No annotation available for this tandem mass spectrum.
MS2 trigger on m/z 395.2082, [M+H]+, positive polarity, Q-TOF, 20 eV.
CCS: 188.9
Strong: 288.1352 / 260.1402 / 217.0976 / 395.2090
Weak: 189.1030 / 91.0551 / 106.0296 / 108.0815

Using [M+H]+, the arithmetic 395.2082 - 1.0073 gives 394.2009 Da for M.
Only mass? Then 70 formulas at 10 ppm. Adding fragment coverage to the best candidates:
C15H26N10OS -0.6 ppm, 100%
C22H26N4O3 +1.1 ppm, 100%
C19H27FN4O4 -1.8 ppm, 100%
C20H31N2O4P -3.1 ppm, 100%
C17H27ClN8O +3.3 ppm, 100%
Equal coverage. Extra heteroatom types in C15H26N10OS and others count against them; C22H26N4O3 stands (+1.1 ppm, RDBE 12).
Major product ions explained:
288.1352 C15H18N3O3+, loss of C7H9N
260.1402 C14H18N3O2+, loss of C8H9NO
217.0976 C12H13N2O2+, loss of C10H14N2O
For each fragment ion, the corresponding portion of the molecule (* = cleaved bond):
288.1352 *C(=O)C(C)NC(=O)C1CCCN(C(=O)c2ccncc2)C1
260.1402 *C(C)NC(=O)C1CCCN(C(=O)c2ccncc2)C1
217.0976 *C(=O)C1CCCN(C(=O)c2ccncc2)C1
Structure: c1ccccc1CNC(=O)C(C)NC(=O)C1CCCN(C(=O)c2ccncc2)C1 (C22H26N4O3).
